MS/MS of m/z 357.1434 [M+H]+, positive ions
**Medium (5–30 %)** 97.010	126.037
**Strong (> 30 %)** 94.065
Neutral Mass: 356.1359
Formula: C20H21FN2OS
Smiles: C(=O)(CCc1ccccc1F)N(Cc1cccs1)Cc1cccn1C
Instrument: Orbitrap ID-X
Collision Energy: NCE 20%
